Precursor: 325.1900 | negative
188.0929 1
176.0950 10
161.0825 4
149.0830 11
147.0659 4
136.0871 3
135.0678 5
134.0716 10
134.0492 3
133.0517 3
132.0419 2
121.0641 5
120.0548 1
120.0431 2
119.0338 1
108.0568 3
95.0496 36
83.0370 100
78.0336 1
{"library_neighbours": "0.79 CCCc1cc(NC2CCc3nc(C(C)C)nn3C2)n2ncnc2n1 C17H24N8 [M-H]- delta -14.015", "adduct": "[M-H]-", "candidate_formulas": "C13H31N2O5P (+0.7 ppm), C16H22N8 (+1.6 ppm), C13H28F2N4OS (+6.4 ppm); 26 CHNOPSFCl formulas within 10 ppm", "formula": "C16H22N8", "precursor_ion": "C16H21N8-", "rdbe": "10", "smiles": "C1CCC(c2n[nH]c(C)n2)CN1c1cc(C(C)C)nc2ncnn12", "instrument": "Bruker timsTOF Pro 2", "collision_energy": "60 eV", "ccs": "180.2"}
